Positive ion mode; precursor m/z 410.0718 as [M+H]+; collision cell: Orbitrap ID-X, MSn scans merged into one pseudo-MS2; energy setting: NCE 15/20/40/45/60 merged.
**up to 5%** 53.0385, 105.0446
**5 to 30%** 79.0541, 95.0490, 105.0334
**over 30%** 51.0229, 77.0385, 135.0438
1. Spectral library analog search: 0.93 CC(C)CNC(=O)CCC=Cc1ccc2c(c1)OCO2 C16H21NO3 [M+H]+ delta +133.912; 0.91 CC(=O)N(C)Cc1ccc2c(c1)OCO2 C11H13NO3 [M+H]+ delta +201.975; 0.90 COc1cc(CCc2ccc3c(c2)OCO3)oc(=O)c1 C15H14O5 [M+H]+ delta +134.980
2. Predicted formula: C18H19NO6S2
3. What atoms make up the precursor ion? C18H20NO6S2+
4. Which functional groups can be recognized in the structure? sulfone; secondary amine; benzene ring
5. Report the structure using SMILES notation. O=S1(=O)CC(NCc2ccc3c(c2)OCO3)C(S(=O)(=O)c2ccccc2)C1
